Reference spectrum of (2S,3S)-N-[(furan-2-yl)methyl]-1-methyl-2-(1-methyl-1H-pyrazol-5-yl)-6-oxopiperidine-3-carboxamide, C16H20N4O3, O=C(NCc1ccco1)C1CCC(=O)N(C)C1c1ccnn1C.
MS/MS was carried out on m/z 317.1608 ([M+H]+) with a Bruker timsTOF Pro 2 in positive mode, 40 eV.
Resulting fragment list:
ions = {147.0560: 100, 81.0339: 87, 121.0764: 45, 161.0718: 37, 112.0764: 35, 163.0873: 34, 189.0666: 31, 83.0610: 25, 135.0924: 17, 133.0767: 14, 70.0656: 13, 192.1121: 11, 194.1285: 10, 124.0876: 9, 95.0614: 8, 220.1089: 8}
CCS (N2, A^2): 175.1
